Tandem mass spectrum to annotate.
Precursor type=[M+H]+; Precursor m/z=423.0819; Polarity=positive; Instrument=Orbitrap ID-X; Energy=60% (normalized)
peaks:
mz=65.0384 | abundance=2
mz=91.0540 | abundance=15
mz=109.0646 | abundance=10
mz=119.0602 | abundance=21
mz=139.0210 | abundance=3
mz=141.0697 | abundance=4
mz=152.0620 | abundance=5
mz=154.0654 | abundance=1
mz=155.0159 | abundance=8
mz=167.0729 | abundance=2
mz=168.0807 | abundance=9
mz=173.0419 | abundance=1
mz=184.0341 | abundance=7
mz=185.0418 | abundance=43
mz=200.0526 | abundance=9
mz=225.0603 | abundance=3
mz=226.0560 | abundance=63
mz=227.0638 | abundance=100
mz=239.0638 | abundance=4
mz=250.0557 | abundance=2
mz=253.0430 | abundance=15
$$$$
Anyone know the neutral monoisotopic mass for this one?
422.0759
For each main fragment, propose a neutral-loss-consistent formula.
253.0430 C14H9N2OS+; 239.0638 C14H11N2S+; 227.0638 C13H11N2S+; 155.0159 C7H7O2S+; 91.0540 C7H7+
Which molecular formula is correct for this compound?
C22H18N2O3S2
How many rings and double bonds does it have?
15
Functional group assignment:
amide, benzene ring, thiazole
SMILES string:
Cc1ccc(S(=O)(=O)CC(=O)Nc2nc(-c3ccc4ccccc4c3)cs2)cc1
